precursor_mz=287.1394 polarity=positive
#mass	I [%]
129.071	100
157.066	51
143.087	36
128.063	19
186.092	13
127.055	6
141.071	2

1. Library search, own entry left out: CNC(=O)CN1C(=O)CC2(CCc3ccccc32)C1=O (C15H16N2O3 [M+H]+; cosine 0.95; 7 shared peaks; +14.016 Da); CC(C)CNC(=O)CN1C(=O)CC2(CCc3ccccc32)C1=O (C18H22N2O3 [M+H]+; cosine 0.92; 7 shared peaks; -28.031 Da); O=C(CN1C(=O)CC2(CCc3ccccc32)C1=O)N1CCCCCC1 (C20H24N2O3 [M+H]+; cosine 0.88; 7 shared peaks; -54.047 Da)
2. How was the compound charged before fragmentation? [M+H]+
3. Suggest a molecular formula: C16H18N2O3
4. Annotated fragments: 157.066 C11H9O+; 143.087 C11H11+; 129.071 C10H9+
5. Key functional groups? amide, imide, benzene ring
6. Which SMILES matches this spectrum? CCNC(=O)CN1C(=O)CC2(CCc3ccccc32)C1=O
7. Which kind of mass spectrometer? Bruker timsTOF Pro 2
8. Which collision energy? 40 eV
9. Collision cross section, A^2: 167.4
